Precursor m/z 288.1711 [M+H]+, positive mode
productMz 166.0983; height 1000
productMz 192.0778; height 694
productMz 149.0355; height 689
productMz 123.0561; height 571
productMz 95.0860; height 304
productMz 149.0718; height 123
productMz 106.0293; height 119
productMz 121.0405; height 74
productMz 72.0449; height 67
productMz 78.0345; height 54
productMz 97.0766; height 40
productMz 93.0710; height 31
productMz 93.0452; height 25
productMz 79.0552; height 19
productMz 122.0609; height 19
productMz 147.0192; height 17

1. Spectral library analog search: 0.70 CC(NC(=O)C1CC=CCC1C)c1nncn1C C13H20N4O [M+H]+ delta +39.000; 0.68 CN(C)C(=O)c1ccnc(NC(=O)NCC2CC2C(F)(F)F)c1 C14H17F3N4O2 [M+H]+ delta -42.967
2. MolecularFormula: C16H21N3O2
3. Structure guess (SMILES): CN(C)C(=O)c1ccc(NC(=O)CC2=CCCCC2)nc1
4. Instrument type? Bruker timsTOF Pro 2
5. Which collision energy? 40 eV
6. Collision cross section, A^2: 175.9
